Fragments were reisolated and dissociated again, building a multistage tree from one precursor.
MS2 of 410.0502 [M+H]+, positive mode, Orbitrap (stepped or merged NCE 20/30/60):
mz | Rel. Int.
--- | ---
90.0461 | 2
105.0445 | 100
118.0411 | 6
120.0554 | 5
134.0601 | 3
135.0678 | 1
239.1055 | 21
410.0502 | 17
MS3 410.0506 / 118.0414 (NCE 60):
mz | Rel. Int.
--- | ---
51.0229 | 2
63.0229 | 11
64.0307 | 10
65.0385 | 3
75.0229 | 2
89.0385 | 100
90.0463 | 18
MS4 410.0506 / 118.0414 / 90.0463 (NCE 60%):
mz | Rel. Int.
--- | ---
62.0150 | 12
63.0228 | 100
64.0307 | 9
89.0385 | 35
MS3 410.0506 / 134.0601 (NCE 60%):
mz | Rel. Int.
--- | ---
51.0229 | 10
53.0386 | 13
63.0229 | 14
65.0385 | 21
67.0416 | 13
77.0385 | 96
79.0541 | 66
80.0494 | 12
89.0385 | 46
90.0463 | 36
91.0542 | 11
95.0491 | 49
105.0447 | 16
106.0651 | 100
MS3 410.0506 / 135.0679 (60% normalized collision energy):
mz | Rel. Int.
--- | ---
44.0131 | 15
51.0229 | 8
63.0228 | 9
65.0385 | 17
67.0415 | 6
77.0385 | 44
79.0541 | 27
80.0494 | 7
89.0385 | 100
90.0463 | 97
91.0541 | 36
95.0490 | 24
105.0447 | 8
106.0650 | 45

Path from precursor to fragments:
C20H17BrN3O2+, minus C12H11BrN3O gives C8H6O+, minus CO gives C7H6+
C20H17BrN3O2+, minus C12H9BrN2O gives C8H8NO+
C20H17BrN3O2+, minus C12H8BrN2O gives C8H9NO+
Question: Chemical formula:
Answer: C20H16BrN3O2
Question: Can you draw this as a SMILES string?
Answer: O=C(NN=Cc1ccncc1)c1ccc(COc2ccccc2Br)cc1
